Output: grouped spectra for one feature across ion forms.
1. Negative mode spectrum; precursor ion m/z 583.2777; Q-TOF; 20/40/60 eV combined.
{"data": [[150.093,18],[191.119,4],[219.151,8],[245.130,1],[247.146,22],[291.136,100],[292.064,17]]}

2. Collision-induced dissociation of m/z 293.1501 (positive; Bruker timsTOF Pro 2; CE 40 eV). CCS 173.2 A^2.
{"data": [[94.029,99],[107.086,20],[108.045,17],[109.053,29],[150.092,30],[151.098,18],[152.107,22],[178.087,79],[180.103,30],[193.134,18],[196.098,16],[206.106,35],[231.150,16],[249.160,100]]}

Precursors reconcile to 292.1425 from 583.2777 as [2M-H]-, 292.1428 from 293.1501 as [M+H]+.
{"formula": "C15H20N2O4", "fragments": "from the [M+H]+ precursor, 249.160 C14H21N2O2+; 206.106 C11H14N2O2+; 180.103 C10H14NO2+; 178.087 C10H12NO2+; 94.029 C5H4NO+", "smiles": "C(=O)(O)C1CCCN1C(=O)c1cc(O)nc(CC(C)C)c1"}
